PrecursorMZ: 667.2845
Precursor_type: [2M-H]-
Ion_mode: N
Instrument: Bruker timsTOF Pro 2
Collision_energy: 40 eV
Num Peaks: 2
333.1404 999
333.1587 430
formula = C16H22N4O2S
precursor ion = C32H43N8O4S2-
